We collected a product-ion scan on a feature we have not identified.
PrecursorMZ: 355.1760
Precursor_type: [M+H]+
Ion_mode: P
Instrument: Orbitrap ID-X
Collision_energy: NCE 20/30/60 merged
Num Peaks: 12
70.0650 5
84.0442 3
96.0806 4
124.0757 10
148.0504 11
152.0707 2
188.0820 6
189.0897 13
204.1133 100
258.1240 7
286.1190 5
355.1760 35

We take [M+H]+, so the intact neutral weighs 355.1760 - 1.0073 = 354.1687 Da.
Mass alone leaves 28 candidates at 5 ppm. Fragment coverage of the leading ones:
C14H23ClN8O +1.1 ppm, 100%
C19H22N4O3 -1.3 ppm, 100%
C13H23N8O2P +1.6 ppm, 100%
Fragment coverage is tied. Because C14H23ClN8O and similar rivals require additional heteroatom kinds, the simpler C19H22N4O3 is chosen (-1.3 ppm; RDBE 11).
Annotated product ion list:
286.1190 C15H16N3O3+, loss of C4H7N
258.1240 C14H16N3O2+, loss of C5H7NO
204.1133 C11H14N3O+, loss of C8H9NO2
189.0897 C10H11N3O+, loss of C9H12NO2
188.0820 C10H10N3O+, loss of C9H13NO2
148.0504 C7H6N3O+, loss of C12H17NO2
124.0757 C7H10NO+, loss of C12H13N3O2
96.0806 C6H10N+, loss of C13H13N3O3
70.0650 C4H8N+, loss of C15H15N3O3; pyrrolinium (proline/pyrrolidine immonium)
The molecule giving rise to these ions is CC1CCCc2cc(-c3noc(C4CC(=O)N(C5CC5)C4)n3)c(=O)[nH]c21 (C19H22N4O3).
